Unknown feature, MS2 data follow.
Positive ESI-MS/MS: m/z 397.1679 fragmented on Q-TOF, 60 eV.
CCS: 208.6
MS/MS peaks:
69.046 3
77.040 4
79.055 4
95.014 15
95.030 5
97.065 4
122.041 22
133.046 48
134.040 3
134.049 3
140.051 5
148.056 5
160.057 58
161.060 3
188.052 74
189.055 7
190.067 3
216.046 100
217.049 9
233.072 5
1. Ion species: [M+H]+
2. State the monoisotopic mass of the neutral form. 396.1598
3. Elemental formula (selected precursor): C21H22FN4O3+
4. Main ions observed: 216.046 C12H7FNO2+; 188.052 C11H7FNO+; 160.057 C10H7FN+
5. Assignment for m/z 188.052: C11H7FNO+
6. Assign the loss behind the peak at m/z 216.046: C9H15N3O
7. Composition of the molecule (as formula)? C21H21FN4O3
8. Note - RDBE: 13
9. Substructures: amide, alcohol, benzene ring, pyridine, imidazole, aryl fluoride
10. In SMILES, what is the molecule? O=C(NC1CC(Cn2ccnc2)CC1O)c1ccc(Oc2ccc(F)cc2)nc1
